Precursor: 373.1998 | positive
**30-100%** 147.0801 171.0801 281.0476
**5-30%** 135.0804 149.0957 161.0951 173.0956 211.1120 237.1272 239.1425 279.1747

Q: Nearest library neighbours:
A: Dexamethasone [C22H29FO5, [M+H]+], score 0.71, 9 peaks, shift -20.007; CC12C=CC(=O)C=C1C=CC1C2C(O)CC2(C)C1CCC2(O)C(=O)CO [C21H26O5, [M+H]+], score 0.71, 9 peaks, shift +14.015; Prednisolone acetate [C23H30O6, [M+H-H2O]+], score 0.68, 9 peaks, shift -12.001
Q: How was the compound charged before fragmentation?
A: [M+H]+
Q: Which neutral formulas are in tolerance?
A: C22H28O5 (-3.1 ppm), C18H24F4N4 (-3.2 ppm), C15H33O8P (+3.3 ppm); 31 CHNOPSFCl formulas within 5 ppm
Q: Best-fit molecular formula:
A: C22H28O5
Q: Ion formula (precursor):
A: C22H29O5+
Q: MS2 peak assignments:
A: 279.1747 C20H23O+, 237.1272 C17H17O+, 171.0801 C12H11O+, 147.0801 C10H11O+, 135.0804 C9H11O+
Q: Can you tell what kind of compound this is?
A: Hydroxysteroids
Q: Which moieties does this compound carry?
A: ketone; alcohol; steroid-type tetracycle
Q: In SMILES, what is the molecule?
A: C1=CC(=O)C=C2CCC3C(C(=O)CC4(C)C3CC(C)C4(O)C(=O)CO)C12C
Q: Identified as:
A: meprednisone
Q: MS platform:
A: Orbitrap ID-X
Q: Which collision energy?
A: NCE 30
